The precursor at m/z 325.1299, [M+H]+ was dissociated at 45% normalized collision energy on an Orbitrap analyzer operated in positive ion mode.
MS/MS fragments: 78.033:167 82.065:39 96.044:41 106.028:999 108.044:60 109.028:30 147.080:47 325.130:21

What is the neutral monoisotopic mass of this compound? 324.1222. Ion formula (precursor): C17H17N4O3+. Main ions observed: 108.044 C6H6NO+; 106.028 C6H4NO+; 78.033 C5H4N+. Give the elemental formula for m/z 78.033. C5H4N+. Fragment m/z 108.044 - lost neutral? C11H11N3O2. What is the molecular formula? C17H16N4O3. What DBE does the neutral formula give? 12. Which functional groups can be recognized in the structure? amide; pyridine; piperidine; furan. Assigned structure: O=C(c1cccnc1)N1CCC(c2nnc(-c3ccco3)o2)CC1.
